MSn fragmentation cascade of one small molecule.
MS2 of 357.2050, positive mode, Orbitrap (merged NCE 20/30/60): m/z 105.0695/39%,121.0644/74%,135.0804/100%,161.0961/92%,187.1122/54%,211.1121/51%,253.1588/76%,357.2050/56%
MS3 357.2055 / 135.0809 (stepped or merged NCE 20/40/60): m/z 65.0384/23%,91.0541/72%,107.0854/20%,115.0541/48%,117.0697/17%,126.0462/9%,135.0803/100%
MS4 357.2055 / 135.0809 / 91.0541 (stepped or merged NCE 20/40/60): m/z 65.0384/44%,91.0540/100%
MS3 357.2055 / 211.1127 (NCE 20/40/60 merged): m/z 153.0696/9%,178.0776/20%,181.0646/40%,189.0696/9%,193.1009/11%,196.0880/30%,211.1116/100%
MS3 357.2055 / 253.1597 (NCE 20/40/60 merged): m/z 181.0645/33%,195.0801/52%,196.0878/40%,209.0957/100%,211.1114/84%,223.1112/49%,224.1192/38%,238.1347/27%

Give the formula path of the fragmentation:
C22H29O4+, minus C13H18O3 gives C9H11O+, minus C2H4O gives C7H7+
C22H29O4+, minus C7H14O3 gives C15H15O+
C22H29O4+, minus C4H8O3 gives C18H21O+
Precursor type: [M+H-H2O]+
Based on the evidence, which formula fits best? C22H30O5
Suggested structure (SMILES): CC1CC2C(C(O)CC3(C)C2CCC3(O)C(=O)CO)C2(C)C=CC(=O)C=C12
Exam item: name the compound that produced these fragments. methylprednisolone
